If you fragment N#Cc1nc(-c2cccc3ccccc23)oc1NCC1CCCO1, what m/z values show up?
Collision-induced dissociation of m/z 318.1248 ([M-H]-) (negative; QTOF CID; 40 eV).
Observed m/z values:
106.0048	581
191.0614	30
206.0486	395
233.0595	999
CCS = 183.9
